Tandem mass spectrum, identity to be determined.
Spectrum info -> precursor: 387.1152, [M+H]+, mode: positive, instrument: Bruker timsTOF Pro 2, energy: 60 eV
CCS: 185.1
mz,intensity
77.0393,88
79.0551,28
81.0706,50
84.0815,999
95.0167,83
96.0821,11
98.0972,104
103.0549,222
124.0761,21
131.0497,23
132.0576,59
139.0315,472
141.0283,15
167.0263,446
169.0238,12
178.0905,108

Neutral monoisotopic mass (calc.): 386.1067
Calculated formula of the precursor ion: C17H24ClN2O4S+
Assign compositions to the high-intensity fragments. 178.0905 C7H16NO2S+; 167.0263 C9H8ClO+; 139.0315 C8H8Cl+; 103.0549 C8H7+; 98.0972 C6H12N+; 95.0167 C2H7O2S+; 84.0815 C5H10N+; 77.0393 C6H5+
Peak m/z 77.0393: C6H5+
Going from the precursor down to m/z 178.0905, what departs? C10H8ClNO2
Substructure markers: 84.0815 = tetrahydropyridinium (piperidine type); 77.0393 = phenyl
Which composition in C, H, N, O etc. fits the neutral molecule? C17H23ClN2O4S
Index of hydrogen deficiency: 7
Notes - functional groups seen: urea, benzene ring, piperidine, aryl chloride
SMILES: CS(=O)(=O)CC1CCCCN1C(=O)NCc1cc(Cl)cc2c1OCC2
